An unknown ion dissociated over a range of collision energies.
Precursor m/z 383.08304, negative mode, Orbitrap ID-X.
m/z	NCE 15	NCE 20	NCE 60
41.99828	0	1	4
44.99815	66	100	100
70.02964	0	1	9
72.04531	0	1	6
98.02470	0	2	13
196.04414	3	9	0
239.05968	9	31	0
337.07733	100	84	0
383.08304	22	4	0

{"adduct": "[M+HCOO]-", "fragments": "337.07733 C16H18ClN2O2S-, 239.05968 C11H12ClN2O2-, 98.02470 C4H4NO2-", "formula": "C16H19ClN2O2S", "smiles": "CC(O)(CNC(=O)NCc1ccc(Cl)cc1)Cc1ccsc1"}
